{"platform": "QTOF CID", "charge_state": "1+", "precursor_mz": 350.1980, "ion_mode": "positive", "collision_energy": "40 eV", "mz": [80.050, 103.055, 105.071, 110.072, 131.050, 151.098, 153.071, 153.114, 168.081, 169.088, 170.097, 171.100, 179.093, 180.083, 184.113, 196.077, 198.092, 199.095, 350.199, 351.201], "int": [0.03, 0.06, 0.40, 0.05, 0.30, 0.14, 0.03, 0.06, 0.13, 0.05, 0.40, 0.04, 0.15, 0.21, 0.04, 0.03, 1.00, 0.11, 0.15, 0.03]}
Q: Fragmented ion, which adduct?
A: [M+H]+
Q: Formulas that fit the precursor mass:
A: C20H23N5O (+1.3 ppm), C17H29F2NO2S (+5.8 ppm), C9H25F2N7O5 (+6.3 ppm), C17H27N5OS (-8.3 ppm); 30 CHNOPSFCl formulas within 10 ppm
Q: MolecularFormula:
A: C20H23N5O
Q: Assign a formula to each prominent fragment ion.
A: 198.092 C13H12NO+, 180.083 C13H10N+, 179.093 C8H11N4O+, 170.097 C12H12N+, 168.081 C12H10N+, 151.098 C7H11N4+, 105.071 C8H9+, 103.055 C8H7+
Q: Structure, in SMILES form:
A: CCc1nnc2n1CCN(C(=O)c1cccn1CCc1ccccc1)C2
